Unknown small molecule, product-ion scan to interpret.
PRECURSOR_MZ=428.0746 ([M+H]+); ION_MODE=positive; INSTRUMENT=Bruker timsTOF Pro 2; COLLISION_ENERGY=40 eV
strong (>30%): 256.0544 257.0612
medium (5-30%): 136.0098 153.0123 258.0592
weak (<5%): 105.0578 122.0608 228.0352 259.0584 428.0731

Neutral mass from [M+H]+: 428.0746 - 1.0073 = 427.0673 Da.
Elemental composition C20H17N3O4S2 (+3.0 ppm, RDBE 14), picked from 261 formulas within 10 ppm.
Here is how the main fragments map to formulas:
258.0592 C14H12NO2S+, loss of C6H6N2O2S
256.0544 C13H10N3OS+, loss of C7H8O3S
153.0123 C6H5N2OS+, loss of C14H13NO3S
136.0098 C6H4N2S+, loss of C14H14NO4S
Pieces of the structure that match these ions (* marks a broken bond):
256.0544 *N(C)c1ccc(Oc2ncnc3ccsc23)cc1
153.0123 *Oc1ncnc2ccsc12
136.0098 *c1ncnc2ccsc12
This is 4-methoxy-N-methyl-N-(4-{thieno[3,2-d]pyrimidin-4-yloxy}phenyl)benzene-1-sulfonamide (C20H17N3O4S2): COc1ccc(S(=O)(=O)N(C)c2ccc(Oc3ncnc4ccsc34)cc2)cc1
